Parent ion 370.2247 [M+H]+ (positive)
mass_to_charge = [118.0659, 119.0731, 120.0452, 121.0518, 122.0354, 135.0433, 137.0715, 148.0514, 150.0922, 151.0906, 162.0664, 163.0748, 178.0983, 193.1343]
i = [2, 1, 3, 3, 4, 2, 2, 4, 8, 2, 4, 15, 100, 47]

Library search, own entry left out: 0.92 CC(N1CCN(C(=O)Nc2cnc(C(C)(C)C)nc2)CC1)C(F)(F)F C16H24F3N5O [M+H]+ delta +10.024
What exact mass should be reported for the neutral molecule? 369.2165
Formula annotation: C20H27N5O2
Precursor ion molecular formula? C20H28N5O2+
Putative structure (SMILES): COc1ccccc1N1CCN(C(=O)Nc2cnc(C(C)(C)C)nc2)CC1
Proper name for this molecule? N-(2-tert-butylpyrimidin-5-yl)-4-(2-methoxyphenyl)piperazine-1-carboxamide
Instrument: Bruker timsTOF Pro 2
CE: stepped 20/40/60 eV
Collision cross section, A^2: 205.4
